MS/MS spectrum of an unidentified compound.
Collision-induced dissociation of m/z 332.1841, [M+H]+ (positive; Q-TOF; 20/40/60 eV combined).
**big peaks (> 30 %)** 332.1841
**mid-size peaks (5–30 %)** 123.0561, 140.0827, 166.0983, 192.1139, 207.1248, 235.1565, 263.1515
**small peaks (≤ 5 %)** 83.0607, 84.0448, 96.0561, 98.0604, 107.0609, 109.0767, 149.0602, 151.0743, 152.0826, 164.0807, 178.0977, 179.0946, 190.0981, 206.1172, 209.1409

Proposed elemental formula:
C15H21N7O2
Write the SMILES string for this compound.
COc1cc(C)nc(N2CCN(C(=O)C(C)n3cncn3)CC2)n1
